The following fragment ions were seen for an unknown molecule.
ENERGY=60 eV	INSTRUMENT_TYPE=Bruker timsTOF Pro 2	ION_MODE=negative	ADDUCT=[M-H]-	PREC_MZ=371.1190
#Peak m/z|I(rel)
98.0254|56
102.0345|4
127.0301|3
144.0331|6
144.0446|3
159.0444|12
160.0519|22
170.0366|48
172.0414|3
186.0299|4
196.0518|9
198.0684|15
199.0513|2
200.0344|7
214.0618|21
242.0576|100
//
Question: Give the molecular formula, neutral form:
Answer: C18H20N4O3S
Question: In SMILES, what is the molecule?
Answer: c1cc(C(=O)Nc2nnc(C(CC)CC)s2)cc(N2C(=O)CCC2=O)c1
